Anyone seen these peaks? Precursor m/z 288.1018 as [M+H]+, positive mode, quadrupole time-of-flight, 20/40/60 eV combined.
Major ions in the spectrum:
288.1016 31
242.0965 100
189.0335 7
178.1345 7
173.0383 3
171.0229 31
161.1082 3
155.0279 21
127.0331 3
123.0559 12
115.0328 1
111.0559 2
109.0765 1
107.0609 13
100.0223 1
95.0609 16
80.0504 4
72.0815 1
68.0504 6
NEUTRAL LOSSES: CH2O2 (formic acid (or H2O + CO)) to 242.0965
FORMULA: C11H17N3O4S
SMILES: CC(C)C(NS(=O)(=O)c1cnc2n1CCC2)C(=O)O
NAME: 3-methyl-2-{5H,6H,7H-pyrrolo[1,2-a]imidazole-3-sulfonamido}butanoic acid
